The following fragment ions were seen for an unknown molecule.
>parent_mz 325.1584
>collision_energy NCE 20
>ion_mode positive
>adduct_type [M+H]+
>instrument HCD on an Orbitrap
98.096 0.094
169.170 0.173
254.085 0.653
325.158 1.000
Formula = C16H24N2O3S
Smiles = O=S(=O)(c1ccccc1O)N1CCC(CN2CCCC2)CC1
